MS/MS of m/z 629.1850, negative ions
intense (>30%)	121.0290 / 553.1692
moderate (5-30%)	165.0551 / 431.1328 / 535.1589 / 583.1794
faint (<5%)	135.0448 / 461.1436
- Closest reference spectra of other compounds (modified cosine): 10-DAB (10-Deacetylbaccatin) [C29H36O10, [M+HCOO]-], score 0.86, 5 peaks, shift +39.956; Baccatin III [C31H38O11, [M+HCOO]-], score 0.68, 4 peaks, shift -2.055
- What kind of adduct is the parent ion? [M+HCOO]-
- Molecular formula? C30H32O12
- What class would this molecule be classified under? Terpene glycosides
- Origin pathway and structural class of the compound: Terpenoids; Monoterpenoids; Pinane monoterpenoids
- Molecule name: Benzoylpaeoniflorin
- SMILES: CC12CC3(O)OC(O1)C1(COC(=O)c4ccccc4)C3CC21OC1OC(COC(=O)c2ccccc2)C(O)C(O)C1O
- Where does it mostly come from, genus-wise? Paeonia
- Instrument: Orbitrap ID-X
- Which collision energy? merged NCE 15/20/60
